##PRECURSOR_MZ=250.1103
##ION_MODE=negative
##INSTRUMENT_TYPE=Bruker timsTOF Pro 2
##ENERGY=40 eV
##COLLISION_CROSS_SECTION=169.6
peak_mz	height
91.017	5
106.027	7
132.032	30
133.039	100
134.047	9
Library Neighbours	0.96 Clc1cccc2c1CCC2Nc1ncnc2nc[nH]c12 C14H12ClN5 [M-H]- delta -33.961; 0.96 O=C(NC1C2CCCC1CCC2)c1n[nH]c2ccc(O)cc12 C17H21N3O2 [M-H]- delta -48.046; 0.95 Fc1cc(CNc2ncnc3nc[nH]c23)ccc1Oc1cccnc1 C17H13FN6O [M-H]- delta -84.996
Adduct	[M-H]-
Formula	C14H13N5
Fragments	134.047 C5H4N5-, 133.039 C5H3N5-, 132.032 C5H2N5-
Diagnostic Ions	134.047 = deprotonated adenine
Groups	benzene ring; imidazole; pyrimidine
Smiles	c1ccc2c(c1)CCC2Nc1ncnc2nc[nH]c12
